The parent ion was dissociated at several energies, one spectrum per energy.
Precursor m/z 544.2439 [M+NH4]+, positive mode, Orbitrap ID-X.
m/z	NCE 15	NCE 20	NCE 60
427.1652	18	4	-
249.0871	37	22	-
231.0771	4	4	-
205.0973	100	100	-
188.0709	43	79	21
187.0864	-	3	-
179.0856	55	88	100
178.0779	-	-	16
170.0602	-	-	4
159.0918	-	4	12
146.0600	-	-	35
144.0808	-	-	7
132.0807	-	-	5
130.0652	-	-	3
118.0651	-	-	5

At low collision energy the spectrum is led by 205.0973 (C11H13N2O2+); at high energy, 179.0856 (C14H11+) takes over.
fragments: 427.1652 C26H23N2O4+; 249.0871 C12H13N2O4+; 205.0973 C11H13N2O2+; 188.0709 C11H10NO2+; 179.0856 C14H11+; 178.0779 C14H10+; 159.0918 C10H11N2+; 146.0600 C9H8NO+
formula: C31H30N2O6
smiles: CC(C)(C)OC(=O)n1cc(CC(NC(=O)OCC2c3ccccc3-c3ccccc32)C(=O)O)c2ccccc21
name: Fmoc-D-Trp(Boc)-OH
